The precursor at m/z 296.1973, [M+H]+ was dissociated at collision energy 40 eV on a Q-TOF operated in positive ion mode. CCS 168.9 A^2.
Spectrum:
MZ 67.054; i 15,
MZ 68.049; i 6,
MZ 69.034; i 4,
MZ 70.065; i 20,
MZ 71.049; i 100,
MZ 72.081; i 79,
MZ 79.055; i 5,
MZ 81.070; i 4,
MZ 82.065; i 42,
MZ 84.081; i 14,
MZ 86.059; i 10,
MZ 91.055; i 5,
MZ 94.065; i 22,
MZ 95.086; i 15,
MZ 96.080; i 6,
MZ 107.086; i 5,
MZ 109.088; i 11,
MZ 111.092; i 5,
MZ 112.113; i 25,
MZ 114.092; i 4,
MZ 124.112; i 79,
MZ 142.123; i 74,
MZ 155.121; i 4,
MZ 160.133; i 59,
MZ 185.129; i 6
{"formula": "C15H25N3O3", "groups": "alcohol, nitrile, urea, morpholine", "smiles": "CC1(C)CN(C(=O)NCC2(CC#N)CC2)CC(CCO)O1"}
